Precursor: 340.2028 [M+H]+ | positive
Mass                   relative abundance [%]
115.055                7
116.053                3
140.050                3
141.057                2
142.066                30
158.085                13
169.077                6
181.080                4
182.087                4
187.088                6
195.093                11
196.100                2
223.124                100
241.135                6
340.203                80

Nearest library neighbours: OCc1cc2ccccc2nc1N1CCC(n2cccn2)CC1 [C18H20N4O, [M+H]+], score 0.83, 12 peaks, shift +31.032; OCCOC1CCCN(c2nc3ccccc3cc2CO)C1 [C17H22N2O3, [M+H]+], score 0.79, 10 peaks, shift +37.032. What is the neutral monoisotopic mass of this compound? 339.1947. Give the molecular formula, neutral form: C20H25N3O2. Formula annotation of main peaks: 223.124 C15H15N2+, 158.085 C10H10N2+, 142.066 C10H8N+. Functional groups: amide, alcohol, benzene ring, pyridine, piperidine. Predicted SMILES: O=C(NC1CCN(c2nc3ccccc3cc2CO)CC1)C1CCC1. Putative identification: N-{1-[3-(hydroxymethyl)quinolin-2-yl]piperidin-4-yl}cyclobutanecarboxamide. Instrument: Bruker timsTOF Pro 2. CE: 20/40/60 eV combined. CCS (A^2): 181.5.
